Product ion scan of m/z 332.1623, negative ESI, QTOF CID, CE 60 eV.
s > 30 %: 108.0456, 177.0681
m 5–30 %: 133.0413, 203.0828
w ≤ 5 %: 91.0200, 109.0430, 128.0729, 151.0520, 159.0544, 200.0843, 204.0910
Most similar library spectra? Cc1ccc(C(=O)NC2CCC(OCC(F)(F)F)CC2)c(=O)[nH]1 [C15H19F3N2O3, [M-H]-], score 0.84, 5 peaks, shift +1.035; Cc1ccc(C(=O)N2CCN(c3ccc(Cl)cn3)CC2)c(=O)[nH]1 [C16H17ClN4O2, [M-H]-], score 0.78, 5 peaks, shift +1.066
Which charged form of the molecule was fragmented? [M-H]-
Formula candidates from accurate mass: C17H23N3O4 (+2.2 ppm), C15H28FN3S2 (-3.9 ppm), C12H21F2N7O2 (-8.7 ppm); 32 CHNOPSFCl formulas within 10 ppm
Formula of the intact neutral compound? C17H23N3O4
Which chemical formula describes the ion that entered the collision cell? C17H22N3O4-
Determine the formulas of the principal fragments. 203.0828 C11H11N2O2-; 177.0681 C9H9N2O2-; 151.0520 C7H7N2O2-; 133.0413 C7H5N2O-; 128.0729 C6H10NO2-; 108.0456 C6H6NO-; 91.0200 C6H3O-
Name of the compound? 2-[(cyclopropylmethyl)[3-(6-methyl-2-oxo-1,2-dihydropyridine-3-amido)cyclobutyl]amino]acetic acid
SMILES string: Cc1ccc(C(=O)NC2CC(N(CC(=O)O)CC3CC3)C2)c(=O)[nH]1
